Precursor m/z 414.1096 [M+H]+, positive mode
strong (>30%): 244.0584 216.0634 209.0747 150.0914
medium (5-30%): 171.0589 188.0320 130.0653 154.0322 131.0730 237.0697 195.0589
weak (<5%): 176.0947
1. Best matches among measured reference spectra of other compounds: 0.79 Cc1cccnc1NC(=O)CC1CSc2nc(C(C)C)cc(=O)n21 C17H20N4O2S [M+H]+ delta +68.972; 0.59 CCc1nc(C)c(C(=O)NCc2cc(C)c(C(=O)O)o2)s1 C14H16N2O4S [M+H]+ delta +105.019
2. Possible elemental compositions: C18H18F3N3O3S (+0.5 ppm), C18H21F2N3O2S2 (-4.8 ppm), C18H16ClN7O3 (+4.9 ppm); 104 CHNOPSFCl formulas within 5 ppm
3. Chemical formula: C18H18F3N3O3S
4. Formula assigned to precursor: C18H19F3N3O3S+
5. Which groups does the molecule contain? amide; thioether; benzene ring; pyrimidine; trifluoromethyl
6. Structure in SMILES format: C(=O)(CC1CSc2nc(C(C)C)cc(=O)n21)Nc1ccc(OC(F)(F)F)cc1
7. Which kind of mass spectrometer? Orbitrap ID-X
8. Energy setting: 60% (normalized)
